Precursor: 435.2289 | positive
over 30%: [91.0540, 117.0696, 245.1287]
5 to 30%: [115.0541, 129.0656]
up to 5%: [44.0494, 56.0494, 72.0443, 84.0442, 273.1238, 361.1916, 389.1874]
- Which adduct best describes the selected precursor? [M+H-H2O]+
- Exact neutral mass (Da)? 452.2311
- Possible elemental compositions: C21H35F3N2O3S (+0.3 ppm), C17H34FN6O5P (+2.1 ppm), C26H32N2O5 (+2.4 ppm); 67 CHNOPSFCl formulas within 5 ppm
- Which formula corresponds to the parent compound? C26H32N2O5
- To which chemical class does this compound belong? Peptoid-peptide hybrids
- Molecular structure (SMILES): CCOC(=O)C(CCc1ccccc1)NC(C)C(=O)N(CC(=O)O)C1Cc2ccccc2C1
- Annotated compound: Delapril
- Instrument: Orbitrap ID-X
- Collision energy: NCE 20/30/60 merged
